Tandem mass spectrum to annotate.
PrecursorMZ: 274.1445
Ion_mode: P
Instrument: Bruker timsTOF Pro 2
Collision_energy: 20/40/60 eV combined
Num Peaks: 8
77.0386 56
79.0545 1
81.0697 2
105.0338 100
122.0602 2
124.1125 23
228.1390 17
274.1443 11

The [M+H]+ assignment implies a neutral mass of 274.1445 - 1.0073 = 273.1372 Da.
How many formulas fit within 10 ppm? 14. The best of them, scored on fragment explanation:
C9H19N7OS +0.2 ppm, 91%
C16H19NO3 +2.7 ppm, 99%
C10H20N5O2P +6.5 ppm, 91%
C9H16FN7O2 +8.3 ppm, 91%
C16H19NO3 accounts for m/z 228.1390 as C15H18NO+, something the runner-up C9H19N7OS cannot do.
Fragment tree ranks C16H19NO3 first (+2.7 ppm, RDBE 8).
Assigned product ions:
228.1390 C15H18NO+, loss of formic acid (or H2O + CO) (CH2O2)
124.1125 C8H14N+, loss of C8H6O3
105.0338 C7H5O+, loss of C9H15NO2; benzoyl
77.0386 C6H5+, loss of C10H15NO3; phenyl
Substructures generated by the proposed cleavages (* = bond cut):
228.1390 *C1CC2CCCCC2N1C(=O)c1ccccc1
124.1125 *C1CC2CCCCC2N1*
105.0338 *C(=O)c1ccccc1
77.0386 *c1ccccc1
Name: 1-benzoyl-octahydro-1H-indole-2-carboxylic acid; Formula: C16H19NO3; SMILES: O=C(O)C1CC2CCCCC2N1C(=O)c1ccccc1
